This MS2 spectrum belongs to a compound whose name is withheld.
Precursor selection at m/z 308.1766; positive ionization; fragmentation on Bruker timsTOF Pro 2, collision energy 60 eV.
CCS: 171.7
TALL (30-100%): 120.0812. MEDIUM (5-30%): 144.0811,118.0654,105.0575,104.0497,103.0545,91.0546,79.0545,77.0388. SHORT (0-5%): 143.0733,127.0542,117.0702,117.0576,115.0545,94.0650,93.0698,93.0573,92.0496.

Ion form [M+H]+; neutral M computed as 308.1766 - 1.0073 = 307.1693.
Formula: C19H21N3O, +2.8 ppm, RDBE 11 (one of 16 candidates at 10 ppm).
The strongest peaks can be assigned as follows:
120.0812 C8H10N+, loss of C11H12N2O
118.0654 C8H8N+, loss of C11H14N2O
105.0575 C7H7N+, loss of C12H15N2O
104.0497 C7H6N+, loss of C12H16N2O
77.0388 C6H5+, loss of C13H17N3O; phenyl
Annotation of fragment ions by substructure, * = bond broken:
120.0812 *CN(C)c1ccccc1
105.0575 *N(C)c1ccccc1
104.0497 *N(C)c1ccccc1
77.0388 *c1ccccc1
Conclusion: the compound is CN(CC(=O)NCCc1c[nH]c2ccccc12)c1ccccc1, formula C19H21N3O.
